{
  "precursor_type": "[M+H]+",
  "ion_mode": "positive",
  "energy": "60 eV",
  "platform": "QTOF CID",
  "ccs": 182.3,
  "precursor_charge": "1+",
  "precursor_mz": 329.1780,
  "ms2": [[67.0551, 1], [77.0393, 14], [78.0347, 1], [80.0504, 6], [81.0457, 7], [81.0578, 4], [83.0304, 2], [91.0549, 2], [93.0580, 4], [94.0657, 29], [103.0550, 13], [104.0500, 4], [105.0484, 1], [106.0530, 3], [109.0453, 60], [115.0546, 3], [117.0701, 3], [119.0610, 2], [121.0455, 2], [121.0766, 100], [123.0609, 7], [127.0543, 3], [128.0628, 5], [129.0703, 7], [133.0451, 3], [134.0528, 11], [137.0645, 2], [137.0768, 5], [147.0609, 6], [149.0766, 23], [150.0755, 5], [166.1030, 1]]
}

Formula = C18H21FN4O
Fragments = 149.0766 C10H10F+; 147.0609 C10H8F+; 134.0528 C9H7F+; 129.0703 C10H9+; 123.0609 C8H8F+; 121.0766 C7H9N2+; 109.0453 C7H6F+; 94.0657 C6H8N+
Name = 6-fluoro-1-methyl-N-(4,5,6,7-tetrahydro-1H-indazol-6-yl)-1,2,3,4-tetrahydroisoquinoline-2-carboxamide
Smiles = CC1c2ccc(F)cc2CCN1C(=O)NC1CCc2cn[nH]c2C1
